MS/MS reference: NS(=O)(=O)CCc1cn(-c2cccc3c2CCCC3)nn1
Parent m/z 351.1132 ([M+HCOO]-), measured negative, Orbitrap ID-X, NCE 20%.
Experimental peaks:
[44.9980, 12]|[61.9705, 4]|[79.9811, 100]|[277.1017, 44]|[305.1080, 77]
